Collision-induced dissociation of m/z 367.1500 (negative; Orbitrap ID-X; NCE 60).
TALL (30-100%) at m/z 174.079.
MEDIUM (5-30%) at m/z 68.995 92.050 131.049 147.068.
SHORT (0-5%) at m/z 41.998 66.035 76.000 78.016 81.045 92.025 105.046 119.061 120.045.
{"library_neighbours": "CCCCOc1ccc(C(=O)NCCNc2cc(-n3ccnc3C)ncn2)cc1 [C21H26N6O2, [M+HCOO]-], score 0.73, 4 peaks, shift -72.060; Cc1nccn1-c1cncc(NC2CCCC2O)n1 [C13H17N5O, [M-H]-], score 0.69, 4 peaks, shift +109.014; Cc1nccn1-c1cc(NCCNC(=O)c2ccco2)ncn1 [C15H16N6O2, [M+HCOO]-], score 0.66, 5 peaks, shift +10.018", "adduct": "[M-H]-", "neutral_mass": "368.1572", "formula": "C16H19F3N6O", "diagnostic_ions": "41.998 = cyanate", "smiles": "C1CC(C(=O)NCC(F)(F)F)CCN1c1ccc(-c2ccnn2C)nn1"}
